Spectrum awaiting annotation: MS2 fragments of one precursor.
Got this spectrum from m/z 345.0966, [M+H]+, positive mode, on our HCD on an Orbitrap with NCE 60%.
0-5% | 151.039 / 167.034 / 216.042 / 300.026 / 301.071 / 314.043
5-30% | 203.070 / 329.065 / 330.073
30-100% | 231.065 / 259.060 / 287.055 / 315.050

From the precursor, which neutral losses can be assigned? CH3 (a methyl radical) to 330.073. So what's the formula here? C18H16O7. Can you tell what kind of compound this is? Flavonoids. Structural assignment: COc1cc(O)c2c(=O)c(OC)c(-c3ccc(OC)c(O)c3)oc2c1. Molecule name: Ayanin.
